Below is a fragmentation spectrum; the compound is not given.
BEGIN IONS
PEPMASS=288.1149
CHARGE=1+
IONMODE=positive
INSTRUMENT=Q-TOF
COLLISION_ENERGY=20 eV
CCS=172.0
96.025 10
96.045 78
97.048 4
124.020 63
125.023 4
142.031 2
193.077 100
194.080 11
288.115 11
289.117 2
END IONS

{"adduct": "[M+H]+", "formula": "C15H14FN3O2", "smiles": "O=C(c1ccc(F)cn1)N1CCC(Oc2ccncc2)C1", "name": "5-fluoro-2-[(3R)-3-(pyridin-4-yloxy)pyrrolidine-1-carbonyl]pyridine"}
